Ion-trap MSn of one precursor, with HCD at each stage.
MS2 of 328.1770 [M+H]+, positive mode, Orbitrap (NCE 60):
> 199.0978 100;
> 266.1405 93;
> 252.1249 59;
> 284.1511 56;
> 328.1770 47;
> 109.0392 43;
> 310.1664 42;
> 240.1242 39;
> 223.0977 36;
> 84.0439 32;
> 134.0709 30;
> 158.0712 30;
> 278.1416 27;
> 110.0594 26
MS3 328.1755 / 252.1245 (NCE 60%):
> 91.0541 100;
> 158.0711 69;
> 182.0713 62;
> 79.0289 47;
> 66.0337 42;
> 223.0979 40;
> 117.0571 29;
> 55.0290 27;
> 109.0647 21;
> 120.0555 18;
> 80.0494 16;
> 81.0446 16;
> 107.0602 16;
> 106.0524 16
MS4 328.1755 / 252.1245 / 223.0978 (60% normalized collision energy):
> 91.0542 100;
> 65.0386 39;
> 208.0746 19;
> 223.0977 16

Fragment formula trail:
C17H22N5O2+, minus C3H8O2 gives C14H14N5+, minus CH3N gives C13H11N4+
Formula: C17H21N5O2
Smiles: Cc1cccc(-c2nc3nc(C)cc(N(CCO)CCO)n3n2)c1
Name: 2-[(2-HYDROXYETHYL)[5-METHYL-2-(3-METHYLPHENYL)-[1,2,4]TRIAZOLO[1,5-A]PYRIMIDIN-7-YL]AMINO]ETHAN-1-OL
